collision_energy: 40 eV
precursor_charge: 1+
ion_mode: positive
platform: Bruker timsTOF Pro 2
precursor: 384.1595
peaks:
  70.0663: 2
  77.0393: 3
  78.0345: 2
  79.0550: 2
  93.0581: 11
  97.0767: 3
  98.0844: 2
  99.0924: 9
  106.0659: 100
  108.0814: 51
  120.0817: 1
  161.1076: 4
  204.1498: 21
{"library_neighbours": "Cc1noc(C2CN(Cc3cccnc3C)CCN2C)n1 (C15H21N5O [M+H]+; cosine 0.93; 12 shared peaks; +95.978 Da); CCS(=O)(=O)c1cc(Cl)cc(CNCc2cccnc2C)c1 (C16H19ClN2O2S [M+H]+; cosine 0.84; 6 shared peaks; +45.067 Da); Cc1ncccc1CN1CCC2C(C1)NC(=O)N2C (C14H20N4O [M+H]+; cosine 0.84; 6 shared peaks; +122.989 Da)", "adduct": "[M+H]+", "candidate_formulas": "C14H27Cl2F4N3 (+1.1 ppm), C20H22ClN5O (+2.4 ppm), C14H27ClFN5O2S (-9.3 ppm), C11H23F2N9S2 (+9.5 ppm); 95 CHNOPSFCl formulas within 10 ppm", "formula": "C20H22ClN5O", "fragments": "204.1498 C12H18N3+; 108.0814 C7H10N+; 106.0659 C7H8N+; 99.0924 C5H11N2+; 93.0581 C6H7N+", "smiles": "Cc1ncccc1CN1CCN(Cc2nc(-c3ccc(Cl)cc3)no2)CC1"}
